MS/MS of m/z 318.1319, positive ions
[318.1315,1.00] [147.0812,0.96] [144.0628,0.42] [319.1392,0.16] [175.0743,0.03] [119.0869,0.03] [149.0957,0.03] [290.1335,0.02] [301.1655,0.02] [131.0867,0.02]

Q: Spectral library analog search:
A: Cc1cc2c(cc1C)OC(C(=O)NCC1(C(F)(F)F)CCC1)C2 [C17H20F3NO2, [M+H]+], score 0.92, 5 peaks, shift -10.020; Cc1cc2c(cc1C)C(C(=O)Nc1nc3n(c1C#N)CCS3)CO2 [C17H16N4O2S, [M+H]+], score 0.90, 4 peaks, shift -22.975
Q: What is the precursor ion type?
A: [M+H]+
Q: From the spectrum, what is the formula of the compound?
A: C15H18F3NO3
Q: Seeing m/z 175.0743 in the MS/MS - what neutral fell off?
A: C4H8F3NO
Q: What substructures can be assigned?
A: amide, alcohol, benzene ring, trifluoromethyl
Q: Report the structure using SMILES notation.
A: Cc1cc2c(cc1C)OC(C(=O)NCCC(O)C(F)(F)F)C2
Q: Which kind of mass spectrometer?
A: Bruker timsTOF Pro 2
Q: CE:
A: 20 eV
Q: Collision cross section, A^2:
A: 171.9
